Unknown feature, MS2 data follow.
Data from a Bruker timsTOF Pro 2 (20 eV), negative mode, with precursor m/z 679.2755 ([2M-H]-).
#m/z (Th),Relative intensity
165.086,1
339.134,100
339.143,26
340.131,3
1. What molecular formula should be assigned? C19H20N2O4
2. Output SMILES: O=C(O)CC1CN(C(=O)c2ccccc2Nc2ccccc2)CCO1
